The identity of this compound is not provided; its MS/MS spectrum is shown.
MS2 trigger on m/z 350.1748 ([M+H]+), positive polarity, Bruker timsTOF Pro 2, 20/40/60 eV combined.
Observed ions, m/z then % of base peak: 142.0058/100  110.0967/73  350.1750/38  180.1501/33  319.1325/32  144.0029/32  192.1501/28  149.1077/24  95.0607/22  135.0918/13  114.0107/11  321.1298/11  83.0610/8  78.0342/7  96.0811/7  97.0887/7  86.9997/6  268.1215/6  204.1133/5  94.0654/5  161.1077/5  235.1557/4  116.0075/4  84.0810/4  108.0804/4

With [M+H]+ as the ion type, we get M = 350.1748 - 1.0073 = 349.1675.
49 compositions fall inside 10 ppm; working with C17H24ClN5O (+1.7 ppm; RDBE 8).
Fragment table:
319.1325 C16H20ClN4O+, loss of methylamine (CH5N)
192.1501 C11H18N3+, loss of C6H7ClN2O
180.1501 C10H18N3+, loss of C7H7ClN2O
149.1077 C9H13N2+, loss of C8H12ClN3O
142.0058 C6H5ClNO+, loss of C11H20N4
110.0967 C7H12N+, loss of C10H13ClN4O
95.0607 C5H7N2+, loss of C12H18ClN3O
Likely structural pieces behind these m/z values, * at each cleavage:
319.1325 *CCCC(CNC(=O)c1cc(Cl)cn1C)C(*)c1ccnn1C
192.1501 *CC1CCCN(C)C1c1ccnn1C
180.1501 *C1CCCN(C)C1c1ccnn1C
142.0058 *C(=O)c1cc(Cl)cn1C
Everything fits CN1CCCC(CNC(=O)c2cc(Cl)cn2C)C1c1ccnn1C, a C17H24ClN5O molecule.
